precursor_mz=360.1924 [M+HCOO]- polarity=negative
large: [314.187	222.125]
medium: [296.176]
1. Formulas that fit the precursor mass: C13H26ClN7 (+1.2 ppm), C18H25N3O2 (-1.5 ppm), C17H30ClNO2 (-7.3 ppm); 18 CHNOPSFCl formulas within 10 ppm
2. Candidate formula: C18H25N3O2
3. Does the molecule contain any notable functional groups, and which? amide; alcohol; benzene ring; pyrazole
4. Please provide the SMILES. Cc1n[nH]c(C)c1C(C)CC(=O)NCC(O)Cc1ccccc1
5. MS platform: Bruker timsTOF Pro 2
6. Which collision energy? 20 eV
7. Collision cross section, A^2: 184.6
